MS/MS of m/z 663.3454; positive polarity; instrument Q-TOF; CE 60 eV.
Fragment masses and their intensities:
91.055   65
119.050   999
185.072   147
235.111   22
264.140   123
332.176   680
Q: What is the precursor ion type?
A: [2M+H]+
Q: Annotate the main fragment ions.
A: 332.176 C21H22N3O+, 264.140 C18H18NO+, 185.072 C11H9N2O+, 119.050 C8H7O+, 91.055 C7H7+
Q: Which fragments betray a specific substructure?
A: 91.055 = benzyl/tropylium
Q: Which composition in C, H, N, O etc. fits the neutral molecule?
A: C21H21N3O
Q: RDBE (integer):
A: 13
Q: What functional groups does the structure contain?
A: amide; benzene ring; pyrrolidine; imidazole
Q: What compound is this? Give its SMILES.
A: O=C(c1cccc(Cn2ccnc2)c1)N1CCC(c2ccccc2)C1
